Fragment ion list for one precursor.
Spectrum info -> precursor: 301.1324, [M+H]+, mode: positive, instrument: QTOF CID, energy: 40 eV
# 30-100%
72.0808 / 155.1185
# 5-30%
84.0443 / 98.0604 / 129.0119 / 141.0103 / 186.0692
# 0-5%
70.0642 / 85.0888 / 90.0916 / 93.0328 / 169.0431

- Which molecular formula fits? C14H21ClN2O3
- Please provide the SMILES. c1ccc(OC(C)CNC(=O)NCC(C)(C)O)cc1Cl
